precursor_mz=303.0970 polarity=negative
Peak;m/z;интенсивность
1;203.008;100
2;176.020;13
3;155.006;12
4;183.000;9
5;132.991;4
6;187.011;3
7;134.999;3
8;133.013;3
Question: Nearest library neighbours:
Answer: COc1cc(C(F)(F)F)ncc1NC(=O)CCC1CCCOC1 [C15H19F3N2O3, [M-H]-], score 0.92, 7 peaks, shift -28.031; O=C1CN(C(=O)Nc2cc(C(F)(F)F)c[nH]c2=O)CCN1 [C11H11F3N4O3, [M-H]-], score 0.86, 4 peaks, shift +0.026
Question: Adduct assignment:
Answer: [M-H]-
Question: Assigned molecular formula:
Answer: C13H15F3N2O3
Question: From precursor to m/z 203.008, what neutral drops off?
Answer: C6H12O
Question: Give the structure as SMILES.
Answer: COc1cc(C(F)(F)F)ncc1NC(=O)C1CCCOC1
Question: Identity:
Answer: N-[4-methoxy-6-(trifluoromethyl)pyridin-3-yl]oxane-3-carboxamide
Question: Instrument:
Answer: Bruker timsTOF Pro 2
Question: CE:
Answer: 60 eV
Question: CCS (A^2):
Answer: 165.1
